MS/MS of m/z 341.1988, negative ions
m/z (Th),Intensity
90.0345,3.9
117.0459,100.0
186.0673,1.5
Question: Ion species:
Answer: [M-H]-
Question: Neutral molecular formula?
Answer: C19H26N4O2
Question: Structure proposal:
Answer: CCC(CC)C(=O)N1CCC(NC(=O)c2n[nH]c3ccccc23)CC1
Question: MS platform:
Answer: Bruker timsTOF Pro 2
Question: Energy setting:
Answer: 60 eV
Question: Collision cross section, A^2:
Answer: 197.7
